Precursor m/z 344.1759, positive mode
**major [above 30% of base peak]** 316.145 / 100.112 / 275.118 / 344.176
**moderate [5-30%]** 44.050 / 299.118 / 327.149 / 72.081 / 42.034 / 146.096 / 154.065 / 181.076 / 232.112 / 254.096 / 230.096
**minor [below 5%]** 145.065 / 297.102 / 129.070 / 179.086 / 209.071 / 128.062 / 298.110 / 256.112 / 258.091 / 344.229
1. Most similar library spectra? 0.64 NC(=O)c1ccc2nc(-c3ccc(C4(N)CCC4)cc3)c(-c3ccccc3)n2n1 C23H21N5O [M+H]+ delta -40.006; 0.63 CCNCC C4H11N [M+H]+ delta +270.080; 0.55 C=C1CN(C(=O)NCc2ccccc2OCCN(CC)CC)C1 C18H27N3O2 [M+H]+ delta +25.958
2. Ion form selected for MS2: [M+H]+
3. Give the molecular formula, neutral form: C22H21N3O
4. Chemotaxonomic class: Phenylpyridines
5. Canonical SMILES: NC1(c2ccc(-c3ncc(C(N)=O)cc3-c3ccccc3)cc2)CCC1
6. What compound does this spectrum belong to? AZD-26
7. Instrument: Orbitrap ID-X, MSn scans merged into one pseudo-MS2
8. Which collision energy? stepped or merged NCE 20/30/40/60
